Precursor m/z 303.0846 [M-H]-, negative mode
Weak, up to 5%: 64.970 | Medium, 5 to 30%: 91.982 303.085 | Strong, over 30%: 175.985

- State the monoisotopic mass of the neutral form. 304.0915
- What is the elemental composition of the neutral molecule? C12H20N2O3S2
- Parent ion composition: C12H19N2O3S2-
- Compound: N-(3,3-dimethylbutan-2-yl)-4-(methylsulfamoyl)thiophene-2-carboxamide
- Report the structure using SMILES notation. CNS(=O)(=O)c1csc(C(=O)NC(C)C(C)(C)C)c1
- Which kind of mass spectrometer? Bruker timsTOF Pro 2
- Energy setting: 20 eV
- Collision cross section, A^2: 179.2
